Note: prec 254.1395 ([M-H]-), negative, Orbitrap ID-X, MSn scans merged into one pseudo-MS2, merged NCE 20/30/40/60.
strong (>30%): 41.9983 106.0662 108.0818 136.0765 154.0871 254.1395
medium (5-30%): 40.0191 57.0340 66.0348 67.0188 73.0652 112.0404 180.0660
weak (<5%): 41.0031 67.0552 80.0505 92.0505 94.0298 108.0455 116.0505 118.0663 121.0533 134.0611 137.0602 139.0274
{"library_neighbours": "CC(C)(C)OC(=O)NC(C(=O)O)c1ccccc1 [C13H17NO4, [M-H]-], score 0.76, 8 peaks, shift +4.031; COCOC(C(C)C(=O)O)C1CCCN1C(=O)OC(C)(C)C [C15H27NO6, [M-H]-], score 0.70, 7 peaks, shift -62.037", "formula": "C13H21NO4", "fragments": "154.0871 C8H12NO2-; 136.0765 C8H10NO-; 108.0818 C7H10N-; 106.0662 C7H8N-; 73.0652 C4H9O-; 66.0348 C4H4N-; 57.0340 C3H5O-; 41.9983 CNO-", "smiles": "C=CCC1(C(=O)O)CCCN1C(=O)OC(C)(C)C"}
